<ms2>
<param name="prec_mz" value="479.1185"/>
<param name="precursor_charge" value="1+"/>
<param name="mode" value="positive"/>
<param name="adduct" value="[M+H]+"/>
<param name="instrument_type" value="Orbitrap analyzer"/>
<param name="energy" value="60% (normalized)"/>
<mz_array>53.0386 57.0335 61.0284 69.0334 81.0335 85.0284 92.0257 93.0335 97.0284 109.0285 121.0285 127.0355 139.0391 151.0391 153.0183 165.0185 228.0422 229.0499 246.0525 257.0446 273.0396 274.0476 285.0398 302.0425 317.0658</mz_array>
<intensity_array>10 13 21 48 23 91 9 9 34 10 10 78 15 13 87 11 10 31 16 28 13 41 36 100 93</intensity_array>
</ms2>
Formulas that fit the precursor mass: C22H22O12 (+0.2 ppm), C12H24Cl2F4N6O5 (-1.9 ppm), C27H18F4N2S (-3.1 ppm), C20H19FN4O9 (-5.0 ppm); 222 CHNOPSFCl formulas within 5 ppm
Predicted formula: C22H22O12
Annotate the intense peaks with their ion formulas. 317.0658 C16H13O7+, 302.0425 C15H10O7+, 285.0398 C15H9O6+, 274.0476 C14H10O6+, 153.0183 C7H5O4+, 97.0284 C5H5O2+, 85.0284 C4H5O2+, 69.0334 C4H5O+
What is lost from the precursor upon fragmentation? C6H10O5 (an anhydrohexose) to 317.0658
Putative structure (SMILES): COc1cc(-c2oc3cc(O)cc(O)c3c(=O)c2OC2OC(CO)C(O)C(O)C2O)ccc1O
Chemical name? isorhamnetin-3-O-glucoside
